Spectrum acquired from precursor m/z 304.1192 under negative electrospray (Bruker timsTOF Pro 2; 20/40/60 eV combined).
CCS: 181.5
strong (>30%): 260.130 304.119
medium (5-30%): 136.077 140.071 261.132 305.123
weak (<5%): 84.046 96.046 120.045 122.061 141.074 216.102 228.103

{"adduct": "[M-H]-", "neutral_mass": "305.1263", "precursor_ion": "C16H18NO5-", "fragments": "260.130 C15H18NO3-; 140.071 C7H10NO2-; 136.077 C8H10NO-; 96.046 C5H6NO-", "neutral_losses": "CO2 (carbon dioxide) to 260.130", "formula": "C16H19NO5", "rdbe": "8", "groups": "carboxylic acid; amide; methoxy; benzene ring", "name": "3-(methoxymethyl)-5-{7-oxabicyclo[2.2.1]heptane-2-amido}benzoic acid", "smiles": "COCc1cc(NC(=O)C2CC3CCC2O3)cc(C(=O)O)c1"}
